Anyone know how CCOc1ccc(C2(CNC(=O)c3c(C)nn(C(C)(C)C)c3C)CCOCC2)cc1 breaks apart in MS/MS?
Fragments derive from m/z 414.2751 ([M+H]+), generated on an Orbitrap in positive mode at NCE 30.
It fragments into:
strong (>30%): 123.0550 179.1179
medium (5-30%): 98.0961
weak (<5%): 97.0757 358.2128
